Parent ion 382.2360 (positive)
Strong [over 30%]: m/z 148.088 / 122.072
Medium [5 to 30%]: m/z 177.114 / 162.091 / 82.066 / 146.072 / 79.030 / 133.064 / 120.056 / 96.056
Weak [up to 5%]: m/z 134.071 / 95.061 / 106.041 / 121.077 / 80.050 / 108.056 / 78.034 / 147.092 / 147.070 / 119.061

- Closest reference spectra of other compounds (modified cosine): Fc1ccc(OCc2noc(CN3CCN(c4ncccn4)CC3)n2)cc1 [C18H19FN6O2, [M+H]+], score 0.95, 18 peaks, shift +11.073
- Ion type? [M+H]+
- Formula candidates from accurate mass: C18H36ClNO5 (+1.4 ppm), C18H32N5O2P (-1.7 ppm), C20H27N7O (+2.7 ppm), C14H32ClN7O3 (+8.4 ppm), C13H32N7O4P (+8.9 ppm); 36 CHNOPSFCl formulas within 10 ppm
- Proposed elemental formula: C20H27N7O
- Label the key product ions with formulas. 177.114 C9H13N4+; 162.091 C10H12NO+; 148.088 C8H10N3+; 146.072 C8H8N3+; 122.072 C6H8N3+; 120.056 C6H6N3+; 82.066 C5H8N+; 79.030 C4H3N2+
- Please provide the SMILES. O=C(CCN1CCN(c2ncccn2)CC1)N1CCN(c2ccccn2)CC1
- Give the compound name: 1-[4-(pyridin-2-yl)piperazin-1-yl]-3-[4-(pyrimidin-2-yl)piperazin-1-yl]propan-1-one
- Which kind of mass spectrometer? Bruker timsTOF Pro 2
- CE: 60 eV
- Collision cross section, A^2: 198.7
